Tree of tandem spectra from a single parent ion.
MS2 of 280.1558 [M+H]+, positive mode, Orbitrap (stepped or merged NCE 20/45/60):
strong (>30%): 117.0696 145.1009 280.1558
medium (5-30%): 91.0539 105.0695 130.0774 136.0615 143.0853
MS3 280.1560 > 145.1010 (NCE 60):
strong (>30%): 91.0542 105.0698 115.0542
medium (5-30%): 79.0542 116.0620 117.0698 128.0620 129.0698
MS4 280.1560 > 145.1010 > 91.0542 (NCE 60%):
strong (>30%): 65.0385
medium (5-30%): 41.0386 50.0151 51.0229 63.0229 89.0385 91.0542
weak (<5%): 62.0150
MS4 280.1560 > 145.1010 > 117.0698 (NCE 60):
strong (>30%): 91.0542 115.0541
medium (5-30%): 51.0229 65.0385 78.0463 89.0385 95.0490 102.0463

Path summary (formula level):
C16H18N5+ -(C5H5N5)-> C11H13+ -(C4H6)-> C7H7+
C16H18N5+ -(C5H5N5)-> C11H13+ -(C2H4)-> C9H9+
- Formula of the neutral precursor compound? C16H17N5
- Annotated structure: c1ccc2c(c1)CCCC2CNc1ncnc2[nH]ncc12
